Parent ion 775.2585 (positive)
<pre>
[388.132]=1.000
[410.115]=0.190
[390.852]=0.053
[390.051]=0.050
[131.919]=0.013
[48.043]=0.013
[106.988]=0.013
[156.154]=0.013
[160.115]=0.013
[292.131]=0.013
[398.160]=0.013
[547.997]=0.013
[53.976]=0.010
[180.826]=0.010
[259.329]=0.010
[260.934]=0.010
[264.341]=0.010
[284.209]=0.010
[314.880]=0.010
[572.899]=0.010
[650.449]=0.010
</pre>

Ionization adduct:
[2M+H]+
Molecular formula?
C19H21N3O4S
Precursor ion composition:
C38H43N6O8S2+
Functional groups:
sulfonamide, benzene ring
Deduced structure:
O=S(=O)(Nc1nnc(-c2ccc(OCC)cc2)o1)c1cccc(C(C)C)c1
Instrument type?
Bruker timsTOF Pro 2
Which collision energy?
40 eV
CCS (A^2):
280.7
